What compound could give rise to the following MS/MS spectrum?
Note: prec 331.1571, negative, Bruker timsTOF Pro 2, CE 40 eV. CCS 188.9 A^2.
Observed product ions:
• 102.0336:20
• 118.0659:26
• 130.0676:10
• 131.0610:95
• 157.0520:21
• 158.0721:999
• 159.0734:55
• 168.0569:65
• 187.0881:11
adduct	[M-H]-
formula	C20H20N4O
rdbe	13
groups	amide, aniline nitrogen, benzene ring
smiles	CC(=O)Nc1cccc2c1CCN(c1nc3ccccc3nc1C)C2
